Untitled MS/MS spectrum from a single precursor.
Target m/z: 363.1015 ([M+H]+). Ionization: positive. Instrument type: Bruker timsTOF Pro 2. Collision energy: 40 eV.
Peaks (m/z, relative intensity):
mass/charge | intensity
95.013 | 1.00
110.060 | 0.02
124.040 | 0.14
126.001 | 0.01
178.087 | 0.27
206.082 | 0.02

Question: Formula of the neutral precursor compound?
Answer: C17H18N2O5S
Question: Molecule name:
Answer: methyl 3-[1-(furan-2-carbonyl)piperidine-4-amido]thiophene-2-carboxylate
Question: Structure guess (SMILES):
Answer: COC(=O)c1sccc1NC(=O)C1CCN(C(=O)c2ccco2)CC1
